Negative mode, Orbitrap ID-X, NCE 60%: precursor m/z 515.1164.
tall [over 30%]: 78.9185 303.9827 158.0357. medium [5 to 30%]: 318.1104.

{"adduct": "[M+HCOO]-", "formula": "C20H23BrN8O", "precursor_ion": "C21H24BrN8O3-", "fragments": "318.1104 C16H12N7O-, 303.9827 C11H7BrN5O-, 78.9185 Br-", "diagnostic_ions": "78.9185 = bromide", "class": "Benzene and substituted derivatives / N-phenylureas", "smiles": "O=C(Nc1cccc(Nc2ncc(Br)c(NCCc3cnc[nH]3)n2)c1)N1CCCC1"}
